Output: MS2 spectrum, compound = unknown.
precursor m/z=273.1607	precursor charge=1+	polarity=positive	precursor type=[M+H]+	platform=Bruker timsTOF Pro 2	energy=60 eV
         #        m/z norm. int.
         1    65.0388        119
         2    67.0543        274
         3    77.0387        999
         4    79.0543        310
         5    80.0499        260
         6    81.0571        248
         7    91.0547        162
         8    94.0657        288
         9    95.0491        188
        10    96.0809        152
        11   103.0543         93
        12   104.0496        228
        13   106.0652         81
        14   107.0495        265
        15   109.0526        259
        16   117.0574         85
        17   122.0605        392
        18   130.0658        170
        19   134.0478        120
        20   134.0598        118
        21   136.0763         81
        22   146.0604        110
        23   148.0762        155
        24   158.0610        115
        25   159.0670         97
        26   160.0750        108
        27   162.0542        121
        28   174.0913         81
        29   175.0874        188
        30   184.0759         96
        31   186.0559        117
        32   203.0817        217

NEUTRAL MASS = 272.1525
PRECURSOR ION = C16H21N2O2+
FRAGMENTS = 122.0605 C7H8NO+; 94.0657 C6H8N+; 79.0543 C6H7+; 77.0387 C6H5+; 67.0543 C5H7+
DIAGNOSTIC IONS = 77.0387 = phenyl
FORMULA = C16H20N2O2
RDBE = 8
GROUPS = amide, nitrile, benzene ring
NAME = 1-cyano-N-(3-ethoxy-4-methylphenyl)cyclopentane-1-carboxamide
SMILES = CCOc1cc(NC(=O)C2(C#N)CCCC2)ccc1C
